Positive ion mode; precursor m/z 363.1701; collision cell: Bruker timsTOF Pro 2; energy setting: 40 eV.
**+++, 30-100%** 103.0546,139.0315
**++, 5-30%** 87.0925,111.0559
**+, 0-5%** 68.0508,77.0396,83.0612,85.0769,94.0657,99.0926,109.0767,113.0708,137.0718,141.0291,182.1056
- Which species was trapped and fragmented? [M+H]+
- What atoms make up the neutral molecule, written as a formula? C17H23ClN6O
- Interpreted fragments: 139.0315 C8H8Cl+; 111.0559 C5H7N2O+; 103.0546 C8H7+; 87.0925 C4H11N2+; 83.0612 C4H7N2+
- Diagnostic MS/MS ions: 77.0396 = phenyl
- Functional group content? amide; primary amine; tertiary amine; benzene ring; piperazine; aryl chloride
- SMILES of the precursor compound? CC(c1ccccc1Cl)N1CCN(C(=O)c2cn(CCN)nn2)CC1
